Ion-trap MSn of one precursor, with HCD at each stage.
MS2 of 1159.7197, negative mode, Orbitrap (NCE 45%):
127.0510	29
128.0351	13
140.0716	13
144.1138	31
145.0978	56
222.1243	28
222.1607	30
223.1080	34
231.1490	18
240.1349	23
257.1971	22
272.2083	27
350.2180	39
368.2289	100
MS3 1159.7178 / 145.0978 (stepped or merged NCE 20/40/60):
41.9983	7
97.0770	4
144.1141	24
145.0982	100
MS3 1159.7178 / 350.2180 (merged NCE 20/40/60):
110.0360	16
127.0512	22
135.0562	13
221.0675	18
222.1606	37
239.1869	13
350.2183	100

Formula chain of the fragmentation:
C55H95N14O13-, minus C49H82N12O11 gives C6H13N2O2-
Adduct	[M-H]-
Formula	C55H96N14O13
Smiles	CCC(C)C(NC(=O)C(CCC(=O)O)NC(=O)C(NC(=O)C(CCC(N)=O)NC(=O)C(N)CCCCN)C(C)CC)C(=O)NC(CCCCN)C(=O)NC(CCCCN)C(=O)NC(Cc1ccccc1)C(=O)NC(CCCCN)C(=O)O
Name	Gap19
